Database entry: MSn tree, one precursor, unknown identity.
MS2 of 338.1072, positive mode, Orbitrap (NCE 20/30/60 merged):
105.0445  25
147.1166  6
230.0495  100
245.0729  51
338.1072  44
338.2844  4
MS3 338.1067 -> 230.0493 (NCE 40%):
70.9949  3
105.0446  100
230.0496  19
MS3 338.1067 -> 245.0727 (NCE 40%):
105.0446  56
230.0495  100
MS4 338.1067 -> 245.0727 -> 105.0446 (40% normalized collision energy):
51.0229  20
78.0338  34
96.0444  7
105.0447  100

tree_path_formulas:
C17H16N5OS+ -(C7H8O)-> C10H8N5S+
C17H16N5OS+ -(C6H5O)-> C11H11N5S+
adduct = [M+H]+
formula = C17H15N5OS
smiles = CCC(Oc1ccccc1)c1nn2c(-c3cccnc3)nnc2s1
